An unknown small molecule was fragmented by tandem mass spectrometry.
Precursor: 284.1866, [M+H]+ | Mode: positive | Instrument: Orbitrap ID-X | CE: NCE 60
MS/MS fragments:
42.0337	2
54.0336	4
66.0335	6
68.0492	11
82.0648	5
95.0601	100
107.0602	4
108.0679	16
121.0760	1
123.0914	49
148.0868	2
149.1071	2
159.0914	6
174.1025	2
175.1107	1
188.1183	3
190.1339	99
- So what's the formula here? C16H21N5
- Structure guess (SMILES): Cc1[nH]ncc1CN(C)c1nc(C2CC2)nc2c1CCC2
